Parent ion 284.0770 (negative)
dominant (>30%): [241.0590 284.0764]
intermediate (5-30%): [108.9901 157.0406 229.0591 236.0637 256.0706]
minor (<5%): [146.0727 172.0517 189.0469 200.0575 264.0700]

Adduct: [M-H]-
Neutral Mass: 285.0837
Formula: C11H10F3N5O
Fragments: 264.0700 C11H8F2N5O-, 200.0575 C9H6N5O-, 108.9901 C3F3O-
Neutral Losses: FH (hydrogen fluoride) to 264.0700
Smiles: O=C(CC(F)(F)F)Nc1ccc(Cc2nnn[nH]2)cc1
Instrument: Bruker timsTOF Pro 2
Collision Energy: 20/40/60 eV combined
Ccs: 168.6
